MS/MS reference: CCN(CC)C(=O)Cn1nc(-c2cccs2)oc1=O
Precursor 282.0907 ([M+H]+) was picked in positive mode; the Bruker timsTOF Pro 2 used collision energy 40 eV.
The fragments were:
**MINOR, below 5%** 71.0243 [C2H3N2O+] 72.0809 [C4H10N+] 74.0968 [C4H12N+] 82.9958 [C4H3S+] 86.0966 [C5H12N+] 110.9904
**MODERATE, 5-30%** 99.0557 101.1077 108.9986
**MAJOR, above 30% of base peak** 72.0451 [C3H6NO+] 100.0761 [C5H10NO+] 110.0062 127.0870 129.1029 137.0174 [C6H5N2S+]
CCS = 162.0
